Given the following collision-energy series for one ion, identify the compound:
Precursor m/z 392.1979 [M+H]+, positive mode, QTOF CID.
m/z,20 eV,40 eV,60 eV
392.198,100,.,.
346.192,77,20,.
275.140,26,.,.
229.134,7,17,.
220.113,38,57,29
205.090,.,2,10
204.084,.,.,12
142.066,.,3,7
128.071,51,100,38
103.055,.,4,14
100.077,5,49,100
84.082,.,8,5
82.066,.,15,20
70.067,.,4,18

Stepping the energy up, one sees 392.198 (C23H26N3O3+) lose its lead to 100.077 (C5H10NO+).
1. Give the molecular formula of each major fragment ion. 346.192 C22H24N3O+, 275.140 C15H19N2O3+, 229.134 C14H17N2O+, 220.113 C16H14N+, 204.084 C15H10N+, 128.071 C6H10NO2+, 103.055 C8H7+, 100.077 C5H10NO+
2. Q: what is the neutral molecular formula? C23H25N3O3
3. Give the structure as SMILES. O=C(CN1CCCC1C(=O)O)NCC(c1ccccc1)c1c[nH]c2ccccc12
